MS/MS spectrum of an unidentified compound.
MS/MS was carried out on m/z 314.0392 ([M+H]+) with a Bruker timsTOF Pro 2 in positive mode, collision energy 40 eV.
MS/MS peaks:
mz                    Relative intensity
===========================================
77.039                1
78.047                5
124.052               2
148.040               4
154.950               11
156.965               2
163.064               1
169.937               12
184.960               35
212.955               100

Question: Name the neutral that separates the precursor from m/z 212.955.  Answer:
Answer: C5H11NO
Question: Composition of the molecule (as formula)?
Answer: C13H16BrNO3
Question: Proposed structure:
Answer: CCOC1CN(C(=O)c2cc(OC)ccc2Br)C1
